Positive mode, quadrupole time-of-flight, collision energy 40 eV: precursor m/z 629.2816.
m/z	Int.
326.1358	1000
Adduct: [2M+Na]+
Formula: C17H21NO4
Fragments: 326.1358 C17H21NNaO4+
